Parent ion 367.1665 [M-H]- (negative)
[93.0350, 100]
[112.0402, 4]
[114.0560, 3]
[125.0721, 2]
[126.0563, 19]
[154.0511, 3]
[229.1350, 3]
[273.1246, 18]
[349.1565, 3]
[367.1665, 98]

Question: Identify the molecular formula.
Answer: C21H24N2O4
Question: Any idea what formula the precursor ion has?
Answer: C21H23N2O4-
Question: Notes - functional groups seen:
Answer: carboxylic acid, amide, tertiary amine, benzene ring, pyrrolidine
Question: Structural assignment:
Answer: O=C(CN1CCCC1C(=O)O)NCc1ccccc1COc1ccccc1
Question: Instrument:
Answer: Bruker timsTOF Pro 2
Question: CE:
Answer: 20/40/60 eV combined
Question: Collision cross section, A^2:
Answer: 189.3
